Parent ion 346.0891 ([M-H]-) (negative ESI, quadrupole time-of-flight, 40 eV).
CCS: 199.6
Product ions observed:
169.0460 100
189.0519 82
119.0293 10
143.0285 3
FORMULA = C18H15F2NO4
SMILES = O=C(O)C1CN(C(=O)c2ccc(-c3ccc(F)cc3)cc2F)CCO1
